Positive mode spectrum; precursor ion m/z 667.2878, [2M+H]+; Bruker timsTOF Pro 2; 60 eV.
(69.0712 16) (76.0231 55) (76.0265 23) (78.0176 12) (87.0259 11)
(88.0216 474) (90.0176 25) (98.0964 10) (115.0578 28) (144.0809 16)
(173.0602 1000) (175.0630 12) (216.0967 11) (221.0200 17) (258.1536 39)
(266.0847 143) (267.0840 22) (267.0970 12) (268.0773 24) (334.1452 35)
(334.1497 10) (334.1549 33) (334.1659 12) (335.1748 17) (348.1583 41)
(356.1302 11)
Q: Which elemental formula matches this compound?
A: C18H23NO3S
Q: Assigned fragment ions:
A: 266.0847 C13H16NO3S+; 173.0602 C11H9O2+; 88.0216 C3H6NS+
Q: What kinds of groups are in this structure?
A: amide, benzene ring, furan
Q: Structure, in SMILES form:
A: CCc1ccc2occ(C(=O)N3CCS(=O)C(C)(C)CC3)c2c1
